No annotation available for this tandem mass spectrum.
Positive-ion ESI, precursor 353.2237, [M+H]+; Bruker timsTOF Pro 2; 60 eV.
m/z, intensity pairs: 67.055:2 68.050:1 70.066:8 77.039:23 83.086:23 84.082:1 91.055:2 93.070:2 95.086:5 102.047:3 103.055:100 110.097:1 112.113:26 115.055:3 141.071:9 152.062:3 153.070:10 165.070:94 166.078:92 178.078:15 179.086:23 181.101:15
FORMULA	C22H28N2O2
GROUPS	alcohol; urea; benzene ring
SMILES	CC1(O)CCCN(C(=O)NC(Cc2ccccc2)c2ccccc2)CC1
